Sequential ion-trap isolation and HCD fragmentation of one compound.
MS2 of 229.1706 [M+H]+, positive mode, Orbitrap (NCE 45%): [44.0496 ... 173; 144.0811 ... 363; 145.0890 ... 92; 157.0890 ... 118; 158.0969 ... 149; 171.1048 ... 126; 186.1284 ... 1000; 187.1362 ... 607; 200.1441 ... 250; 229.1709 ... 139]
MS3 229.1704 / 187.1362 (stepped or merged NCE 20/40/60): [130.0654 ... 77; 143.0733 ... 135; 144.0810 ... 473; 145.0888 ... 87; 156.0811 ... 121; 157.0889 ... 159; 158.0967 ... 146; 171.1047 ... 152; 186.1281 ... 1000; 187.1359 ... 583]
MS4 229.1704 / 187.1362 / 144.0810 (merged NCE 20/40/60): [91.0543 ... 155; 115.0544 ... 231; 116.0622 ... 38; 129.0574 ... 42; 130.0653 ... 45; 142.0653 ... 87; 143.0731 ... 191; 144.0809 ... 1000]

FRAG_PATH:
C15H21N2+, minus C2H4N gives C13H17N+, minus C3H7 gives C10H10N+
Q: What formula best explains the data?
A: C15H20N2
Q: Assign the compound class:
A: Benzodiazepines / 1,4-benzodiazepines
Q: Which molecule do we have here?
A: Vabicaserin
Q: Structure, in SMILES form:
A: C12CCCC1c1cccc3c1N(CCNC3)C2
